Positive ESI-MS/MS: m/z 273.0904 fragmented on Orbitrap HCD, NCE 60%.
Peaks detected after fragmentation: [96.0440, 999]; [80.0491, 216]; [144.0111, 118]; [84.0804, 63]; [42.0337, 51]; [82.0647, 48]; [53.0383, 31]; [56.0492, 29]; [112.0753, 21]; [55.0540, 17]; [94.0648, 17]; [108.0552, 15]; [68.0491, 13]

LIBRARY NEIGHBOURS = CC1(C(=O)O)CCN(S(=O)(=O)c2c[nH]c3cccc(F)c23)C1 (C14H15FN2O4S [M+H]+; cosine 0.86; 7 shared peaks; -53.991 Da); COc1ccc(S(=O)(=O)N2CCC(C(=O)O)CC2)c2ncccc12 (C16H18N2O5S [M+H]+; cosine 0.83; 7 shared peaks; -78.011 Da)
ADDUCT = [M+H]+
NEUTRAL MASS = 272.0831
FORMULA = C11H16N2O4S
FRAGMENTS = 144.0111 C5H6NO2S+; 96.0440 C5H6NO+; 84.0804 C5H10N+; 82.0647 C5H8N+; 80.0491 C5H6N+; 53.0383 C4H5+; 42.0337 C2H4N+
DIAGNOSTIC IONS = 84.0804 = tetrahydropyridinium (piperidine type)
SMILES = Cn1ccc(S(=O)(=O)N2CCC(C(=O)O)CC2)c1
